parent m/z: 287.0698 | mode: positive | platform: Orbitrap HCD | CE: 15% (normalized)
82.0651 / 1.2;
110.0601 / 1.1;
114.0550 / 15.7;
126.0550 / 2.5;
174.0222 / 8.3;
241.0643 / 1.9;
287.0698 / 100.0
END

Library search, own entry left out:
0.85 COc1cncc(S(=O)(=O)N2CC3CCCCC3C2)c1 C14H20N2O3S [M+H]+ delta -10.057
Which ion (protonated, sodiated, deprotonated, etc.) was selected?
[M+H]+
Which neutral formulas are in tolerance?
C11H14N2O5S (+0.6 ppm), C11H20ClFOS2 (-1.0 ppm), C8H12F2N2O7 (+4.4 ppm), C12H16ClN2O2P (-4.4 ppm); 24 CHNOPSFCl formulas within 5 ppm
Elemental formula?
C11H14N2O5S
Fragment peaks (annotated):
174.0222 C6H8NO3S+; 114.0550 C5H8NO2+
Candidate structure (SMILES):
O=C(O)CN(CC=C)S(=O)(=O)c1cncc(OC)c1
